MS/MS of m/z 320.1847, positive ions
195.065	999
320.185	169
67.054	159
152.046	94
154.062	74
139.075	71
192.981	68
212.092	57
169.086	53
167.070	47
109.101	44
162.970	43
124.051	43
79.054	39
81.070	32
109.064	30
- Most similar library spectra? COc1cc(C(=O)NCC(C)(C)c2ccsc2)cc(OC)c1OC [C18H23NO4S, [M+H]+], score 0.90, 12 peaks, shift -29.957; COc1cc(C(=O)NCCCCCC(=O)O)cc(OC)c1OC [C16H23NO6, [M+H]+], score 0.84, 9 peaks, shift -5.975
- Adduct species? [M+H]+
- Monoisotopic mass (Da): 319.1784
- So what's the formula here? C18H25NO4
- Composition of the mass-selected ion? C18H26NO4+
- Suggested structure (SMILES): COc1cc(C(=O)NCCC2=CCCCC2)cc(OC)c1OC
- Which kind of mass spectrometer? Orbitrap ID-X
- CE: stepped or merged NCE 20/30/60
